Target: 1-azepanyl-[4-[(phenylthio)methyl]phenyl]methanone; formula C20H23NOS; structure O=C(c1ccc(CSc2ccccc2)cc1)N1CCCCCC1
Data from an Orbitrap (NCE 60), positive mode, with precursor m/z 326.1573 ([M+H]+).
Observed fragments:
**Dominant (over 30%)** 118.0410 [C8H6O+]
**Intermediate (5 to 30%)** 90.0461 [C7H6+]; 217.1463 [C14H19NO+]
**Minor (up to 5%)** 55.0540 [C4H7+]; 66.0461 [C5H6+]; 98.0961 [C6H12N+]; 126.0911 [C7H12NO+]; 189.1512 [C13H19N+]; 199.0576 [C13H11S+]
